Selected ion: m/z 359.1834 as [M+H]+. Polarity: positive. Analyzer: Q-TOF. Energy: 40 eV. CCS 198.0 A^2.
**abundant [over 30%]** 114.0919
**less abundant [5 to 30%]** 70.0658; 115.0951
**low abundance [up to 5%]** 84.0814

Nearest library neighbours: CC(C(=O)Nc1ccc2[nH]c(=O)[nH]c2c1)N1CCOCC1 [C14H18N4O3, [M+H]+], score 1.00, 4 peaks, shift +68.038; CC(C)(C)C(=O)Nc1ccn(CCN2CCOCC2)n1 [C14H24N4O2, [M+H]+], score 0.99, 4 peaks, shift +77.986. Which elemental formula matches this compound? C17H22N6O3. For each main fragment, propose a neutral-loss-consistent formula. 114.0919 C6H12NO+, 84.0814 C5H10N+, 70.0658 C4H8N+. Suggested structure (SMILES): NC(=O)Nc1ccc(C(=O)Nc2cnn(CCN3CCOCC3)c2)cc1.
